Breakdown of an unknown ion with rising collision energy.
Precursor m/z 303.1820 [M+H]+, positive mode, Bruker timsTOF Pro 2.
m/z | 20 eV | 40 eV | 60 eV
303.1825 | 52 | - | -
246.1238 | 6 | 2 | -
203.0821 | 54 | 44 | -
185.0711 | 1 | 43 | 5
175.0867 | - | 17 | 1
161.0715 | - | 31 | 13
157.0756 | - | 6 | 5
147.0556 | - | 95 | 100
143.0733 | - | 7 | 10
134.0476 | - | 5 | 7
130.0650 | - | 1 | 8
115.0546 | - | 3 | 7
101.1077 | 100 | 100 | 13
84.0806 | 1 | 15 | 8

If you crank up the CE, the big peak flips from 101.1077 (C5H13N2+) to 147.0556 (C8H7N2O+).
{"formula": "C16H22N4O2", "smiles": "CC1CN(C(=O)CCCc2ccc3[nH]c(=O)[nH]c3c2)CCN1"}
